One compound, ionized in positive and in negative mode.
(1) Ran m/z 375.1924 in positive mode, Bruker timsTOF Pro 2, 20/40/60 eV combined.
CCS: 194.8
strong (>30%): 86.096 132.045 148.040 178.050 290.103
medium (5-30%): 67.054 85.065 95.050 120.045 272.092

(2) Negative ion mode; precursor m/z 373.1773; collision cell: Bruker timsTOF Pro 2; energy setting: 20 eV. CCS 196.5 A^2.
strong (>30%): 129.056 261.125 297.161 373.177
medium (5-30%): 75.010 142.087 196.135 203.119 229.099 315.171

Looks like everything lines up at 374.1851 from 375.1924 as [M+H]+; 374.1846 from 373.1773 as [M-H]- neutral.
- Give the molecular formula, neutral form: C20H26N2O5
- Major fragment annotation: from the [M-H]- precursor, 297.161 C18H21N2O2-; 261.125 C14H17N2O3-; 203.119 C12H15N2O-; 129.056 C6H9O3-; 75.010 C2H3O3-
- Structure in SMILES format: O=C(COC(=O)C1(O)CCCC1)Nc1ccccc1C(=O)NC1CCCC1
- Which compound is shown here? {[2-(cyclopentylcarbamoyl)phenyl]carbamoyl}methyl 1-hydroxycyclopentane-1-carboxylate
